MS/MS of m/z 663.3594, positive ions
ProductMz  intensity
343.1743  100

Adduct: [2M+Na]+
Formula: C16H24N4O3
Instrument: Bruker timsTOF Pro 2
Collision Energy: stepped 20/40/60 eV
Ccs: 250.1
